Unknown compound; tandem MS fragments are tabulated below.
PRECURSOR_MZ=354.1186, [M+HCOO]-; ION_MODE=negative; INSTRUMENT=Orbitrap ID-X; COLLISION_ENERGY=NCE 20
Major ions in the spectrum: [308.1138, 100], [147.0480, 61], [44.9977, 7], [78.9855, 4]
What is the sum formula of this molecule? C13H21F2NO3S. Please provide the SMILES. O=C(CS(=O)(=O)C1CCCC1)NC1CCC(F)(F)CC1. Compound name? 2-(cyclopentanesulfonyl)-N-(4,4-difluorocyclohexyl)acetamide.
